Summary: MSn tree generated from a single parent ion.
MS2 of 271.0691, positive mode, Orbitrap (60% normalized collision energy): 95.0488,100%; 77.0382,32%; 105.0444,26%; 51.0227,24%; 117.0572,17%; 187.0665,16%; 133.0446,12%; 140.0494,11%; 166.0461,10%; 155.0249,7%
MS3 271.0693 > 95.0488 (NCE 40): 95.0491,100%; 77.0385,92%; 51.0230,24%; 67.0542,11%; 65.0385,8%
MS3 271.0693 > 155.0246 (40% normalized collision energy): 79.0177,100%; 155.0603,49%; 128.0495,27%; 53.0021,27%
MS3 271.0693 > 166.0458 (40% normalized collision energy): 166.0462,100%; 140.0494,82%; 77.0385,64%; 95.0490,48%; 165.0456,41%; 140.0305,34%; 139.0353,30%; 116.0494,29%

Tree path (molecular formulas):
C12H10F3N2O2+ -(C6H6F2)-> C6H4FN2O2+
What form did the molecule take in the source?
[M+H]+
Suggest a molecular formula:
C12H9F3N2O2
Top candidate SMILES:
Cc1nn(-c2ccccc2)c(C(F)(F)F)c1C(=O)O
